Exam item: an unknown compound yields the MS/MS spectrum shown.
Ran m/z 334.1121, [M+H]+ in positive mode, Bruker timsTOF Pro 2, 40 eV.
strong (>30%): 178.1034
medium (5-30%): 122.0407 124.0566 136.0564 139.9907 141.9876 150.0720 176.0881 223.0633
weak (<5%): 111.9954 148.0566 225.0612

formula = C17H17ClFN3O
smiles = C1CCC(NC(=O)c2ccncc2Cl)CN1c1ccccc1F
name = 3-chloro-N-[1-(2-fluorophenyl)piperidin-3-yl]pyridine-4-carboxamide
